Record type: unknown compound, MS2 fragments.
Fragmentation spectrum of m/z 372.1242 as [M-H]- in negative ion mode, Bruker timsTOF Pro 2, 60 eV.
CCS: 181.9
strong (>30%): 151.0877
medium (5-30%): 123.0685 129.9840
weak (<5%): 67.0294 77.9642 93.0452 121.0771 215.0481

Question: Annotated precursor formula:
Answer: C15H22N3O6S-
Question: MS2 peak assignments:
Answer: 151.0877 C8H11N2O-; 129.9840 C3H2N2O2S-; 123.0685 C7H9NO-; 93.0452 C5H5N2-
Question: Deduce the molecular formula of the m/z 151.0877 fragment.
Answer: C8H11N2O-
Question: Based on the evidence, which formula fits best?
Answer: C15H23N3O6S
Question: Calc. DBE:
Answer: 6
Question: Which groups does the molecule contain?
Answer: carboxylic acid; methoxy; sulfonamide; pyrrolidine; pyrazole
Question: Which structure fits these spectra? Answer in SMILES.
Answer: COCC1(C(=O)O)CCCN1S(=O)(=O)c1cnn(C2CCOCC2)c1
